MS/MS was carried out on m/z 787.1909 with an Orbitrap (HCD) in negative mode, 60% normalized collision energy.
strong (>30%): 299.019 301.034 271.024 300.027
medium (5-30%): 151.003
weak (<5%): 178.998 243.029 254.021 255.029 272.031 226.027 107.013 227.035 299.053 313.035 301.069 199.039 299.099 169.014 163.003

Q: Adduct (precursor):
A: [M-H]-
Q: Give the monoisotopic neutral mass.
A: 788.2011
Q: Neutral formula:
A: C33H40O22
Q: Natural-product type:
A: Shikimates and Phenylpropanoids / Flavonoids / Flavonols
Q: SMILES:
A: O=c1c(OC2OC(CO)C(O)C(O)C2O)c(-c2ccc(O)c(O)c2)oc2cc(OC3OC(COC4OC(CO)C(O)C(O)C4O)C(O)C(O)C3O)cc(O)c12
Q: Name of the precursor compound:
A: Quercetin 3-O-beta-D-glucose-7-O-beta-D-gentiobioside
